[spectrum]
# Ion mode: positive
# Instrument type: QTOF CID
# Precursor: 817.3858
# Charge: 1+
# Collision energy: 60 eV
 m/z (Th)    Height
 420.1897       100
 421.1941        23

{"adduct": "[2M+Na]+", "formula": "C22H27N3O4"}
